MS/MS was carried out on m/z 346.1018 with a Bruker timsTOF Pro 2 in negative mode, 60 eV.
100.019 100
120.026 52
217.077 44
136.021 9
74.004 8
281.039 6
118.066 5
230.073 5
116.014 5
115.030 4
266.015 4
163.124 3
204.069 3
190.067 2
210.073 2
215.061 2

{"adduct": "[M-H]-", "neutral_mass": "347.1104", "formula": "C17H18FN3O2S", "smiles": "Cc1ccc(CN(C)C)cc1NS(=O)(=O)c1ccc(C#N)cc1F", "name": "4-cyano-N-{5-[(dimethylamino)methyl]-2-methylphenyl}-2-fluorobenzene-1-sulfonamide"}
